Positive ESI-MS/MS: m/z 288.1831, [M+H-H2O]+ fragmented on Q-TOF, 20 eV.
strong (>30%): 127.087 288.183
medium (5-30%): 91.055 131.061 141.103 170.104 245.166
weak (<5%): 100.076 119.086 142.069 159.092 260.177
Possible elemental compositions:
C15H23N5O2 (+4.0 ppm), C10H24ClN9 (+6.8 ppm), C10H23F4N5O (+8.2 ppm); 12 CHNOPSFCl formulas within 10 ppm
Molecular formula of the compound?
C15H23N5O2
Precursor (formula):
C15H22N5O+
Main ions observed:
141.103 C7H13N2O+, 127.087 C6H11N2O+, 91.055 C7H7+
Report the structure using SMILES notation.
CN(C)c1nc(O)cc(C(=O)N2CCC3(CCCNC3)C2)n1
